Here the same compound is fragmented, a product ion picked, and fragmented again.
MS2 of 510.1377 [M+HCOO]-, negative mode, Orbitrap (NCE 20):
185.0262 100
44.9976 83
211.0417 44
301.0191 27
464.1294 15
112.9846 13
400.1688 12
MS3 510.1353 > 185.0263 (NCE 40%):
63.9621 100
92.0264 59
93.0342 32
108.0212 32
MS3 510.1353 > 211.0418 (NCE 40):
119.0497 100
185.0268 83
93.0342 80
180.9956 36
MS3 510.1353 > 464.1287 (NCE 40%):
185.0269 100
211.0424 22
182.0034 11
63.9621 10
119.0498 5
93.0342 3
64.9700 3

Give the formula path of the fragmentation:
C22H28N3O7S2- -(CH2O2)-> C21H26N3O5S2-
{"formula": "C21H27N3O5S2", "smiles": "CCOc1ccc(S(=O)(=O)C2CS(=O)(=O)CC2N2CCN(c3ccccn3)CC2)cc1", "name": "(3R,4S)-3-[(4-ethoxyphenyl)sulfonyl]-4-[4-(2-pyridyl)piperazino]tetrahydro-1H-1lambda~6~-thiophene-1,1-dione"}
